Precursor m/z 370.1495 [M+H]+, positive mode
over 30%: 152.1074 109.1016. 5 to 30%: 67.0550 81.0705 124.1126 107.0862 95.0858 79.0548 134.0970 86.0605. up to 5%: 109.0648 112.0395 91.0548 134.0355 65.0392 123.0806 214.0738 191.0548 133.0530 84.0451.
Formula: C16H18F3N5O2
Smiles: Cn1cc(-c2noc(C3(C4CCCC4)CCNC3=O)n2)c(C(F)(F)F)n1
Instrument: Bruker timsTOF Pro 2
Collision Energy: 40 eV
Ccs: 178.3
